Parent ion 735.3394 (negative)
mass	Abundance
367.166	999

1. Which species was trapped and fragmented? [2M-H]-
2. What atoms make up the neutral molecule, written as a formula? C21H24N2O4
3. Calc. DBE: 11
4. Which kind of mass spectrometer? Bruker timsTOF Pro 2
5. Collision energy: 20 eV
6. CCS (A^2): 264.1
